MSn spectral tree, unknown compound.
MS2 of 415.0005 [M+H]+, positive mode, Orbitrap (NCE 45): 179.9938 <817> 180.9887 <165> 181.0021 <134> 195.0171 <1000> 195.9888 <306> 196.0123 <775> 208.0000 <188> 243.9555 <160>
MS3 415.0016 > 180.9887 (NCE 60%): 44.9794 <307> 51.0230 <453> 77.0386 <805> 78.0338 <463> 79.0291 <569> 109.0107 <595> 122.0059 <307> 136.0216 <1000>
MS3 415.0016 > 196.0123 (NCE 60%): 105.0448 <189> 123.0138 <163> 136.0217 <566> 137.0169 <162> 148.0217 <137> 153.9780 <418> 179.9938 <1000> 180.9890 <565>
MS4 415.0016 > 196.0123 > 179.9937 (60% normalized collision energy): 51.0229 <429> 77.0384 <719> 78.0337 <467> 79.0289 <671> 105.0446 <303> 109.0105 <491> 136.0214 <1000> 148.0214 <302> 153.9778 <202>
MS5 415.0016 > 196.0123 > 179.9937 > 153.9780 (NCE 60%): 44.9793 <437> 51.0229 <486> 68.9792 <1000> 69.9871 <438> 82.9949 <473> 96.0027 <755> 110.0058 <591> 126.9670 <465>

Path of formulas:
C16H16ClN2O3S3+ -(C9H11ClO3S)-> C7H5N2S2+
C16H16ClN2O3S3+ -(C8H8ClO3S)-> C8H8N2S2+ -(H2N)-> C8H6NS2+ -(C2H2)-> C6H4NS2+
{"formula": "C16H15ClN2O3S3", "smiles": "CSc1nc2ccc(S(=O)(=O)NCCOc3ccc(Cl)cc3)cc2s1", "name": "N-[2-(4-chlorophenoxy)ethyl]-2-(methylsulfanyl)-1,3-benzothiazole-6-sulfonamide"}
